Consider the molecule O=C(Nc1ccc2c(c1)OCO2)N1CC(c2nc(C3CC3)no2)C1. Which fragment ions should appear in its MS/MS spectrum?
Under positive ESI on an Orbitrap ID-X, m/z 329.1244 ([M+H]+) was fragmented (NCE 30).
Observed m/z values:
Large, 30-100%: 137.071, 95.060
Medium, 5-30%: 55.018, 166.098, 164.034
Small, 0-5%: 83.060, 150.055, 210.088, 136.039
